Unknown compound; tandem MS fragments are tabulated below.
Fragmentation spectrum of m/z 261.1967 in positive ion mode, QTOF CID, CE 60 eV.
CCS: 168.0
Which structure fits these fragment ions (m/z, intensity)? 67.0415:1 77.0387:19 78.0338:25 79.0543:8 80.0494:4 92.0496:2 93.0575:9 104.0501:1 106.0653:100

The [M+H]+ assignment implies a neutral mass of 261.1967 - 1.0073 = 260.1894 Da.
10 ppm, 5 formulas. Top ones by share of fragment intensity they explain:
C16H24N2O +2.2 ppm, 100%
C13H25FN2O2 -2.2 ppm, 1%
C14H29O2P -4.2 ppm, 0%
C9H21FN8 +8.1 ppm, 13%
Assigned: C16H24N2O; ppm error +2.2; rings + double bonds 6.
Taking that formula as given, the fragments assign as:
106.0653 C7H8N+, loss of C9H17NO
93.0575 C6H7N+, loss of C10H18NO
80.0494 C5H6N+, loss of C11H19NO
79.0543 C6H7+, loss of C10H18N2O
78.0338 C5H4N+, loss of C11H21NO
77.0387 C6H5+, loss of C10H20N2O
Fragment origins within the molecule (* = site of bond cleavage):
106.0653 *CCc1cccnc1
93.0575 *Cc1cccnc1
80.0494 *c1cccnc1
78.0338 *c1cccnc1
Top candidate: 3-cyclohexyl-N-[2-(pyridin-3-yl)ethyl]propanamide, C16H24N2O, SMILES C(Cc1cccnc1)NC(=O)CCC1CCCCC1
